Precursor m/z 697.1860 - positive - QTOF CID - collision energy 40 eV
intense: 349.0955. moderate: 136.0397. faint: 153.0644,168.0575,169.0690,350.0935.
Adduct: [2M+H]+
Formula: C17H17ClN2O4
Fragments: 349.0955 C17H18ClN2O4+; 136.0397 C7H6NO2+
Rdbe: 10
Smiles: CCC(NC(=O)c1ccc(=O)n(C)c1)(C(=O)O)c1ccc(Cl)cc1
